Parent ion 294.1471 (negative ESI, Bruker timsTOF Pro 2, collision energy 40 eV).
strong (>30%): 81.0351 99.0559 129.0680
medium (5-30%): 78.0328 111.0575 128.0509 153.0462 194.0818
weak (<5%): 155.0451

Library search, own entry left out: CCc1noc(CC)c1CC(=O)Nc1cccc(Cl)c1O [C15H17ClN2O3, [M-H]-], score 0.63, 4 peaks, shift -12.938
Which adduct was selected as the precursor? [M-H]-
Neutral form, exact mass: 295.1532
Candidate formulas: C13H26ClNO4 (-2.2 ppm), C12H26FN3S2 (-2.9 ppm), C14H21N3O4 (+4.0 ppm), C12H23F2N3OS (+4.7 ppm); 20 CHNOPSFCl formulas within 10 ppm
Empirical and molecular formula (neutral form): C14H21N3O4
Give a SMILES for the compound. CCc1noc(CC)c1CC(=O)N1CCOCC1C(N)=O
